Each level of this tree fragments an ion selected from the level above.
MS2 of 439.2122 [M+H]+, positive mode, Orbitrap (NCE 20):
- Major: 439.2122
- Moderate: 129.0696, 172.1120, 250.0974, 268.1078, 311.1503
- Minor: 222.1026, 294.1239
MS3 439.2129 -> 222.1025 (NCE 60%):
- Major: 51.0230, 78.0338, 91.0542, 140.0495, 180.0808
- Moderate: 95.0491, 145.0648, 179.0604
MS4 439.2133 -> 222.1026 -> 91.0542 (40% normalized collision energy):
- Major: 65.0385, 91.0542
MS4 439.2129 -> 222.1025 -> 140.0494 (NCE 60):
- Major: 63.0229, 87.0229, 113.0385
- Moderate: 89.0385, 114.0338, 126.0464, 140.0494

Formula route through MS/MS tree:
C27H27N4O2+ -(C13H15NO2)-> C14H12N3+ -(C7H5N3)-> C7H7+
C27H27N4O2+ -(C13H15NO2)-> C14H12N3+ -(C4H6N2)-> C10H6N+
FORMULA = C27H26N4O2
SMILES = Cc1nn(C)c2nc(-c3ccccc3)cc(C(=O)N3CCOC4(CCc5ccccc54)C3)c12
